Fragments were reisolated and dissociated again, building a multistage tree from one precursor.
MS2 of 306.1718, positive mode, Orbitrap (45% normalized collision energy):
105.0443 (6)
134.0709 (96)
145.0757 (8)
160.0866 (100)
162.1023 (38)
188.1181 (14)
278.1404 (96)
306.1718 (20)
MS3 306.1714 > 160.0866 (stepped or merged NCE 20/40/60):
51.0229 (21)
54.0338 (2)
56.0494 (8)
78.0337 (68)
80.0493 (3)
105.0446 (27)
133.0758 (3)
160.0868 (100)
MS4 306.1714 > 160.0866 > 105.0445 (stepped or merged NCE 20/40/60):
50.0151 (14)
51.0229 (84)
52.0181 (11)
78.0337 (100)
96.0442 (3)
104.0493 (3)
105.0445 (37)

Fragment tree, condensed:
C18H20N5+ -(C9H10N2)-> C9H10N3+ -(C3H5N)-> C6H5N2+
What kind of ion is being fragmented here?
[M+H]+
Formula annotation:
C18H19N5
Deduced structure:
c1ccc2c(c1)ncn2C1CN(c2cc(C3CCC3)ncn2)C1
